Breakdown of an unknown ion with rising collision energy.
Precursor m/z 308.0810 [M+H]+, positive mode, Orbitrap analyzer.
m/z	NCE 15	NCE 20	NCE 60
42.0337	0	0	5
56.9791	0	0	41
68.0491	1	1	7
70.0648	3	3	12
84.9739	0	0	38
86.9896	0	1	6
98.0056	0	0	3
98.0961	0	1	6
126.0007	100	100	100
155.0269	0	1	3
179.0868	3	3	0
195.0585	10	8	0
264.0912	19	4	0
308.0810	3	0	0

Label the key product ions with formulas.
264.0912 C11H14N5OS+; 195.0585 C9H11N2OS+; 126.0007 C5H4NOS+; 70.0648 C4H8N+
What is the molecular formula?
C12H13N5O3S
Best-matching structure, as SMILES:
Cc1nscc1C(=O)N1CCC(n2cc(C(=O)O)nn2)C1
